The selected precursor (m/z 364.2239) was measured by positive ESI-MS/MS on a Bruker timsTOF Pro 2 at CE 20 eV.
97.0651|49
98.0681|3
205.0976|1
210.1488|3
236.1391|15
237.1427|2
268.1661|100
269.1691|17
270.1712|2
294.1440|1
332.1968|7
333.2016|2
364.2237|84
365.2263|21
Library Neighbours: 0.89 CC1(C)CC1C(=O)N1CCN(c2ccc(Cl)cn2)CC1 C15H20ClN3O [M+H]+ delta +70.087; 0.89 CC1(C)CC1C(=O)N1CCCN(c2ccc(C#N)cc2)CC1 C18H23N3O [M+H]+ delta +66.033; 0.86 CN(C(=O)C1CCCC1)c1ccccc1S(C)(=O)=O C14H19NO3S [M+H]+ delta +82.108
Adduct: [M+H]+
Formula: C19H29N3O4
Smiles: COC1(c2nc(C3CCOCC3)no2)CCN(C(=O)C2CC2(C)C)CC1
Name: 1-(2,2-dimethylcyclopropanecarbonyl)-4-methoxy-4-[3-(oxan-4-yl)-1,2,4-oxadiazol-5-yl]piperidine
